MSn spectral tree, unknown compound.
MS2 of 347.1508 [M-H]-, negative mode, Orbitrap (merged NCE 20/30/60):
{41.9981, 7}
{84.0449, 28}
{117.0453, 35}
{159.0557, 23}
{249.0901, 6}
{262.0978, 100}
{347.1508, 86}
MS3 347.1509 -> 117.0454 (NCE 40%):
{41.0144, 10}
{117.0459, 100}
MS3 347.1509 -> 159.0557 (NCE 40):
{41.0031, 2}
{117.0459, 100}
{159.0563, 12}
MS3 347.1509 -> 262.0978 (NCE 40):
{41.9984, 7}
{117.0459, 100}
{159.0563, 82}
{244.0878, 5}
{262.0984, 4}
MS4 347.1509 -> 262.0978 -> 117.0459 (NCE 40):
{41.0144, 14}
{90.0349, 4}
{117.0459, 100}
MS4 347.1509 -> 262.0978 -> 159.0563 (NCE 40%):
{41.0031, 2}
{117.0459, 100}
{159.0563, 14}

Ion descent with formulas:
C20H19N4O2- -(C13H14N2O2)-> C7H5N2-
C20H19N4O2- -(C11H12N2O)-> C9H7N2O-
C20H19N4O2- -(C4H7NO)-> C16H12N3O- -(C9H7NO)-> C7H5N2-
C20H19N4O2- -(C4H7NO)-> C16H12N3O- -(C7H5N)-> C9H7N2O-
Which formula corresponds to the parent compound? C20H20N4O2. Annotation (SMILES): O=C(NC(CN1CCCC1=O)c1ccccc1)c1cccc2cn[nH]c12. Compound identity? N-[2-(2-oxopyrrolidin-1-yl)-1-phenylethyl]-1H-indazole-7-carboxamide.
